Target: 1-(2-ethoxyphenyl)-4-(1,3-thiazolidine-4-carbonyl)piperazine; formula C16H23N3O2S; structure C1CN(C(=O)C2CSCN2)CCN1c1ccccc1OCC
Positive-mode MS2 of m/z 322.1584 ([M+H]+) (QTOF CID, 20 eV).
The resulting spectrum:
<masses>88.023 90.038 185.076 203.119 205.135 207.150 219.150 258.137 291.117 322.159</masses>
<heights>6 16 5 6 75 21 5 16 36 100</heights>
<annotation>"C3H6NS+" "C3H8NS+" "C8H13N2OS+" "C12H15N2O+" "C12H17N2O+" "C12H19N2O+" "C13H19N2O+" "C15H18N2O2+" "C15H19N2O2S+" "C16H24N3O2S+"</annotation>
